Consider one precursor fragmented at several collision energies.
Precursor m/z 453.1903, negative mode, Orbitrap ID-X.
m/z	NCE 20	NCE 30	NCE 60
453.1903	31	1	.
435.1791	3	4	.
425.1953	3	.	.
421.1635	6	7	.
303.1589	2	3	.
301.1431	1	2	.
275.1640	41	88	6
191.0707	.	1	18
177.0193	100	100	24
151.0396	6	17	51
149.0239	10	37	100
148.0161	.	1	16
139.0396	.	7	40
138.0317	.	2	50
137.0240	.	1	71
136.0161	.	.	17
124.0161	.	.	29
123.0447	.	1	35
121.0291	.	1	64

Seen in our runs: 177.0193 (C9H5O4-) tops the low-energy scan, 149.0239 (C8H5O3-) tops the high-energy scan.
Adduct	[M-H]-
Fragments	275.1640 C17H23O3-; 177.0193 C9H5O4-; 151.0396 C8H7O3-; 149.0239 C8H5O3-; 148.0161 C8H4O3-; 139.0396 C7H7O3-; 138.0317 C7H6O3-; 137.0240 C7H5O3-
Formula	C26H30O7
Smiles	C=C(C)C(CC=C(C)C)Cc1c(O)cc(OC)c2c1OC(c1ccc(O)cc1O)C(O)C2=O
Name	Kushenol I
